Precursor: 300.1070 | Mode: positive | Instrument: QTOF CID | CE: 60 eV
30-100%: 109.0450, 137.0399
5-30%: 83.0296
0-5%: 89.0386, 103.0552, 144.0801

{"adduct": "[M+H]+", "formula": "C14H18FNO3S", "name": "4-(2-fluoro-4-methylbenzoyl)-2,2-dimethyl-1lambda6-thiomorpholine-1,1-dione", "smiles": "Cc1ccc(C(=O)N2CCS(=O)(=O)C(C)(C)C2)c(F)c1"}
